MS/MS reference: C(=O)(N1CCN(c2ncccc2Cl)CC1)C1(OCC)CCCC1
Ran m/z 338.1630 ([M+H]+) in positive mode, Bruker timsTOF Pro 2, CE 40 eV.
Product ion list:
85.066 100 C5H9O+
95.050 60 C6H7O+
113.097 44 C7H13O+
155.038 74 C7H8ClN2+
181.053 14 C9H10ClN2+
182.049 17 C8H9ClN3+
198.080 27 C9H13ClN3+
224.059 16 C10H11ClN3O+
Ion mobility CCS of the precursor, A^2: 172.4
